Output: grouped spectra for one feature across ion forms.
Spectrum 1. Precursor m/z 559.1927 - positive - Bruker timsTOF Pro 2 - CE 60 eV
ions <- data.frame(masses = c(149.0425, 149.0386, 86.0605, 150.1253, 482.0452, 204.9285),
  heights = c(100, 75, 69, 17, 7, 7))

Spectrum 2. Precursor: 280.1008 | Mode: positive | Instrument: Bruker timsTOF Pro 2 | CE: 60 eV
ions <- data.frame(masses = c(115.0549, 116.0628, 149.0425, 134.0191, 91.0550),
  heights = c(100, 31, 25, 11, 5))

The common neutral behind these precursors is 279.0927 from 559.1927 as [2M+H]+; 279.0935 from 280.1008 as [M+H]+.
Q: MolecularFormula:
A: C14H17NO3S
Q: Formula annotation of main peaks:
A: from the [M+H]+ precursor, 149.0425 C9H9S+, 134.0191 C8H6S+, 116.0628 C9H8+, 115.0549 C9H7+, 91.0550 C7H7+
Q: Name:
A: 3-[(3,4-dihydro-1H-2-benzothiopyran-1-yl)formamido]-2-methylpropanoic acid
Q: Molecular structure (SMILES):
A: CC(CNC(=O)C1SCCc2ccccc21)C(=O)O
